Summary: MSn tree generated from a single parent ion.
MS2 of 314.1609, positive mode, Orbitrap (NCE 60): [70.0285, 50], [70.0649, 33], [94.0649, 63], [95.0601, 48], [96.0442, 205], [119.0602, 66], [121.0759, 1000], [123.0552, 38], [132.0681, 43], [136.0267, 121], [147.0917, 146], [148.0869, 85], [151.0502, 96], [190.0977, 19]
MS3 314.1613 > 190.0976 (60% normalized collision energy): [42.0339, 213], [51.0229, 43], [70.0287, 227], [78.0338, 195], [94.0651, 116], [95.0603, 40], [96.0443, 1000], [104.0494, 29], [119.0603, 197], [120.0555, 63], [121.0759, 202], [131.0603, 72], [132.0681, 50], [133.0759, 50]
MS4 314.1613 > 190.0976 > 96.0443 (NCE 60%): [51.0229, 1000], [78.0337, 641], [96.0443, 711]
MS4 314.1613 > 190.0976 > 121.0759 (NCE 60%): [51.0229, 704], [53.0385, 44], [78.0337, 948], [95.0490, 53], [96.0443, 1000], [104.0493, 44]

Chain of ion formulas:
C16H20N5O2+ -(C6H8N2O)-> C10H12N3O+ -(C5H6N2)-> C5H6NO+
C16H20N5O2+ -(C6H8N2O)-> C10H12N3O+ -(C3H3NO)-> C7H9N2+
ADDUCT: [M+H]+
FORMULA: C16H19N5O2
SMILES: COc1ncccc1NC(=O)N1CCN(c2ccccn2)CC1
